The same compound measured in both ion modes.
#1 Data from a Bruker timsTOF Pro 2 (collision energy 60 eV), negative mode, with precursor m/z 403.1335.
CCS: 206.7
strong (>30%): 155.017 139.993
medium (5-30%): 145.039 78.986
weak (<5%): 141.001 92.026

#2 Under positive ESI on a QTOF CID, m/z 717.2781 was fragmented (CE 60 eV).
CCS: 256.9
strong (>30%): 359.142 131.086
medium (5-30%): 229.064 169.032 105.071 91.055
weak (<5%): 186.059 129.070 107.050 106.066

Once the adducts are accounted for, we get 358.1353 from 403.1335 as [M+HCOO]-; 358.1354 from 717.2781 as [2M+H]+.
So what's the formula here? C19H22N2O3S
Major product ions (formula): from the [M+HCOO]- precursor, 155.017 C7H7O2S-, 145.039 C8H5N2O-, 141.001 C6H5O2S-, 139.993 C6H4O2S-, 78.986 CH3O2S-
Structure, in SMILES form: CS(=O)(=O)c1ccc(CNC(=O)NC2CC(c3ccccc3)C2)cc1
Compound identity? 1-[(4-methanesulfonylphenyl)methyl]-3-(3-phenylcyclobutyl)urea
